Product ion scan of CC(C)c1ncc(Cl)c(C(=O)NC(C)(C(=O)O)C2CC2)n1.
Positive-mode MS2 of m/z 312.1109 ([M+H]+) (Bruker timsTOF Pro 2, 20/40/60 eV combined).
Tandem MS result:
INTENSE (>30%): [200.059; 155.038; 112.990]
MODERATE (5-30%): [266.106; 312.111; 113.060; 95.050; 238.111]
CCS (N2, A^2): 170.0
